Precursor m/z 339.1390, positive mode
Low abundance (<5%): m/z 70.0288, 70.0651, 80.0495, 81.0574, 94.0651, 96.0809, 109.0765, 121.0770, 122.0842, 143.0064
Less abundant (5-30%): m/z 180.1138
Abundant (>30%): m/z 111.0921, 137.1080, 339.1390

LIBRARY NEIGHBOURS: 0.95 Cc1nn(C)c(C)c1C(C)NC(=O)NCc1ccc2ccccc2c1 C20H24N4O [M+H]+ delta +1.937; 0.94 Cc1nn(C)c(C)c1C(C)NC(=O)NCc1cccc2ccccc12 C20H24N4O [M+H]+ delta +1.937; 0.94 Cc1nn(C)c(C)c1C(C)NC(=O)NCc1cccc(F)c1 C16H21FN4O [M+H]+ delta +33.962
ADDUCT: [M+H]+
FORMULA: C16H20ClFN4O
PRECURSOR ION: C16H21ClFN4O+
SMILES: Cc1nn(C)c(C)c1C(C)NC(=O)NCc1ccc(F)c(Cl)c1
NAME: 1-[(3-chloro-4-fluorophenyl)methyl]-3-[1-(1,3,5-trimethyl-1H-pyrazol-4-yl)ethyl]urea
INSTRUMENT: Bruker timsTOF Pro 2
COLLISION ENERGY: stepped 20/40/60 eV
CCS: 170.8
